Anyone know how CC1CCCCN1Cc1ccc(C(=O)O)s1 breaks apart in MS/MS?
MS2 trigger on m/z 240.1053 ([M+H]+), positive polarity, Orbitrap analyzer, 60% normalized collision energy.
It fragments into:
53.038	199	C4H5+
85.010	187	C4H5S+
97.010	552	C5H5S+
113.005	890	C5H5OS+
141.000	999	C6H5O2S+
